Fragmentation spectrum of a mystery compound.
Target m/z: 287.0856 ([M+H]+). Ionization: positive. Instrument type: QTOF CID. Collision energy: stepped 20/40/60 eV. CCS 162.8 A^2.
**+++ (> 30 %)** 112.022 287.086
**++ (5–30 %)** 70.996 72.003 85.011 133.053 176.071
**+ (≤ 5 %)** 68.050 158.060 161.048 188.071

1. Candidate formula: C15H14N2O2S
2. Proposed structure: COc1ccc2c(OCc3ncc(C)s3)ccnc2c1
